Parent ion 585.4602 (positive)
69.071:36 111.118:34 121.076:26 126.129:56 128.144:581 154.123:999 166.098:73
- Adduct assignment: [2M+H]+
- What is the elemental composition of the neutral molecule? C16H28N4O
- Does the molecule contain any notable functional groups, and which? urea; pyrazole
- Report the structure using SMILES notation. Cc1[nH]ncc1CCCNC(=O)N1CC(C)CCCC1C
- Instrument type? Bruker timsTOF Pro 2
- Collision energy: 60 eV
- CCS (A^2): 249.4
